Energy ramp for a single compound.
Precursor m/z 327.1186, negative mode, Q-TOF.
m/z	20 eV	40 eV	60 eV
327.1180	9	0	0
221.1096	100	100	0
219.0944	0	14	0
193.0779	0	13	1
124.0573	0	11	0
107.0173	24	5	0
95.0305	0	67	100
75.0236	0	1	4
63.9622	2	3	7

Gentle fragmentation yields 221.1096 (C12H14FN2O-) as the main ion, while stronger fragmentation makes 95.0305 (C6H4F-) the main ion.
- What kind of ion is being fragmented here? [M-H]-
- Can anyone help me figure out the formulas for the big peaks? 221.1096 C12H14FN2O-, 219.0944 C12H12FN2O-, 193.0779 C10H10FN2O-, 124.0573 C7H7FN-, 107.0173 C3H7O2S-, 95.0305 C6H4F-
- What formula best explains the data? C15H21FN2O3S
- Structure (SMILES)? CCCS(=O)(=O)N1CCCC1C(=O)NCc1ccc(F)cc1
